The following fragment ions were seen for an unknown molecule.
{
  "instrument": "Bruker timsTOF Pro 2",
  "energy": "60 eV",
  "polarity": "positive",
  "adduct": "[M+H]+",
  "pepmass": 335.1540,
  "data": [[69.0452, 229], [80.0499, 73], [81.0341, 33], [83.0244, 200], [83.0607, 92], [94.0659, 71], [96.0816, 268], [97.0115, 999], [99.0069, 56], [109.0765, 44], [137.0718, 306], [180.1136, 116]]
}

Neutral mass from [M+H]+: 335.1540 - 1.0073 = 334.1467 Da.
Of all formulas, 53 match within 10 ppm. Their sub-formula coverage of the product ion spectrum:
C16H22N4O2S +1.1 ppm, 100%
C11H17F3N8O -3.0 ppm, 100%
C12H22N4O7 -6.4 ppm, 100%
Fragments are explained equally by C16H22N4O2S and C12H22N4O7; identified formula C16H22N4O2S (+1.1 ppm, RDBE 8).
The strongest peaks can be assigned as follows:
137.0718 C7H9N2O+, loss of C9H14N2OS
97.0115 C5H5S+, loss of C11H18N4O2
96.0816 C6H10N+, loss of C10H13N3O2S
83.0244 C3H3N2O+, loss of C13H20N2OS
69.0452 C3H5N2+, loss of C13H18N2O2S
Substructure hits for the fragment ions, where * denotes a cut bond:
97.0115 *Cc1cccs1
96.0816 *CN1CCC(*)CC1
83.0244 *c1nc(C)no1
Compound: Cc1noc(C2CCN(CC(=O)N(C)Cc3cccs3)CC2)n1; Formula: C16H22N4O2S
